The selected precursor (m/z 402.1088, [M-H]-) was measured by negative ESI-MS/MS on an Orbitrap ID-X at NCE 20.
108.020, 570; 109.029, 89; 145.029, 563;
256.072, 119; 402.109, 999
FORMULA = C22H17N3O5
SMILES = O=C(Nc1cnn(CC2COc3ccccc3O2)c1)c1cc(=O)c2ccccc2o1
